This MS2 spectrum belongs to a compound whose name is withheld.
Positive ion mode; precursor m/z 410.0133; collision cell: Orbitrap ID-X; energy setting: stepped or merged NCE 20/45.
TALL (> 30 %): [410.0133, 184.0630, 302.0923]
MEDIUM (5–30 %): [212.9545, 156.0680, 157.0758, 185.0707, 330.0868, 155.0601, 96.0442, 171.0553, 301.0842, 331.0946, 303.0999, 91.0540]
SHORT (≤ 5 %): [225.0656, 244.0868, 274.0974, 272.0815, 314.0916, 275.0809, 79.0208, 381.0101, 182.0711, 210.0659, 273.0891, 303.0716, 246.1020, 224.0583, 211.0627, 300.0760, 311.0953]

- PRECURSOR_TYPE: [M+H]+
- Identify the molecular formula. C19H12BrN3O3
- Molecule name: N-[(6-bromo-1,3-benzodioxol-5-yl)methylene]-N-[2-(2-furyl)imidazo[1,2-a]pyridin-3-yl]amine
- Best-matching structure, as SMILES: Brc1cc2c(cc1C=Nc1c(-c3ccco3)nc3ccccn13)OCO2
